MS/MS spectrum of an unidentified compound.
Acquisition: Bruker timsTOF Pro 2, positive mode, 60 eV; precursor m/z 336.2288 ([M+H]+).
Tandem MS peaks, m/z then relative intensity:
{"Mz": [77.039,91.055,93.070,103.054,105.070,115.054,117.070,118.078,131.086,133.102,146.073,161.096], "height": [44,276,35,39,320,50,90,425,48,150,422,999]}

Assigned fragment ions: 161.096 C11H13O+, 146.073 C8H8N3+, 118.078 C9H10+
Which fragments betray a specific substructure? 77.039 = phenyl
Determine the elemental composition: C18H29N3O3
Which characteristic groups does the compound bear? amide, alcohol, tertiary amine, benzene ring
What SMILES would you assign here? CN(C)CC(CO)NC(=O)CNC(=O)c1ccc(C(C)(C)C)cc1
